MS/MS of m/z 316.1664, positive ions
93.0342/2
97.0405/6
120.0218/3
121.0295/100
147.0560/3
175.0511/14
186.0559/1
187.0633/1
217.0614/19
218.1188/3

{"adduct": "[M+H]+", "formula": "C17H21N3O3", "smiles": "Cc1nc(COc2ccccc2C(=O)N2CCC(C)CC2)no1", "instrument": "Bruker timsTOF Pro 2", "collision_energy": "40 eV", "ccs": "171.8"}
